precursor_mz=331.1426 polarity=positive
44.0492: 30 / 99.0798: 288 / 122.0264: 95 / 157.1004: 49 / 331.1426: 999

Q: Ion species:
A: [M+H]+
Q: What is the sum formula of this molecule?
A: C13H22N4O4S
Q: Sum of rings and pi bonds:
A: 5
Q: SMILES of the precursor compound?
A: CN(CC(=O)Nc1cnn(CC2CCOCC2)c1)S(C)(=O)=O
Q: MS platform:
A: Orbitrap ID-X
Q: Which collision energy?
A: 20% (normalized)
